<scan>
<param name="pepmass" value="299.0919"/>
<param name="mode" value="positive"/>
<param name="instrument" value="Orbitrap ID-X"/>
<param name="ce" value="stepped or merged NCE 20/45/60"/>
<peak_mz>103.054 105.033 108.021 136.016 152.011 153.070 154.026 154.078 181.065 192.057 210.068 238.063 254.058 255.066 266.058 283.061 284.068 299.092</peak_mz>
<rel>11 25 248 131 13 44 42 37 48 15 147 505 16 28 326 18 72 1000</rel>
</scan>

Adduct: [M+H]+
Formula: C17H14O5
Np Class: Shikimates and Phenylpropanoids > Flavonoids
Smiles: COc1cc2oc(-c3ccccc3)cc(=O)c2c(O)c1OC
Name: Mosloflavone
